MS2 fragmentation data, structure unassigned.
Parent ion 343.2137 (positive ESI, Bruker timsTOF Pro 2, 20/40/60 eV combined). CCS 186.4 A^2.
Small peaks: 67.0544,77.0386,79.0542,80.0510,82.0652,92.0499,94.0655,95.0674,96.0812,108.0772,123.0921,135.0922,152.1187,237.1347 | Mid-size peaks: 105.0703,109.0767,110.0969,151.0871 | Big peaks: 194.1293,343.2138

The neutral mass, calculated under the [M+H]+ assumption, is 343.2137 - 1.0073 = 342.2064 Da.
Within 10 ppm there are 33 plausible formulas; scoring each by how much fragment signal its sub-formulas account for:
C16H27FN4O3 -0.9 ppm, 98%
C19H26N4O2 +2.5 ppm, 98%
C12H23FN10O +7.0 ppm, 98%
C16H30N4O2S -7.4 ppm, 98%
Fragment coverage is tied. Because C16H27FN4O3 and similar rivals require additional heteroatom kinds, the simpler C19H26N4O2 is chosen (+2.5 ppm; RDBE 9).
Peak-by-peak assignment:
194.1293 C10H16N3O+, loss of C9H11NO
152.1187 C8H14N3+, loss of C11H13NO2
151.0871 C8H11N2O+, loss of C11H16N2O
123.0921 C7H11N2+, loss of C12H16N2O2
110.0969 C7H12N+, loss of C12H15N3O2
109.0767 C6H9N2+, loss of C13H18N2O2
105.0703 C8H9+, loss of C11H18N4O2
Fragment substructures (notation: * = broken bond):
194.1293 *CN1CCCC(Cc2noc(C)n2)C1
110.0969 *CC1CCCN(C*)C1
105.0703 *Cc1ccccc1C
With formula C19H26N4O2, the structure that explains the spectrum is Cc1nc(CC2CCCN(CC(=O)NCc3ccccc3C)C2)no1.
